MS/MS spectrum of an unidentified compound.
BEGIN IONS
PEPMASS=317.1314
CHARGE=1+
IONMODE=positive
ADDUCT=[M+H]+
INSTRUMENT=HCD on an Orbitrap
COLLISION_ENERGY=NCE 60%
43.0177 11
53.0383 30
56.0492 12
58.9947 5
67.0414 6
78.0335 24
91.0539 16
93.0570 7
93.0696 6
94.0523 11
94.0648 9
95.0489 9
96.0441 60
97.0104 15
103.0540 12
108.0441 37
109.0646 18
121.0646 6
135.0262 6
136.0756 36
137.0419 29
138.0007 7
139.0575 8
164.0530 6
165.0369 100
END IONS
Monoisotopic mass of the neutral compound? 316.1245. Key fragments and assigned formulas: 165.0369 C9H9OS+; 137.0419 C8H9S+; 136.0756 C8H10NO+; 108.0441 C6H6NO+; 53.0383 C4H5+. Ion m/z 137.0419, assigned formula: C8H9S+. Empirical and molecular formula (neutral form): C17H20N2O2S. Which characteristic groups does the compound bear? amide; furan; thiophene. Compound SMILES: CCC(=NNC(=O)c1csc2c1CCCC2)c1ccc(C)o1.
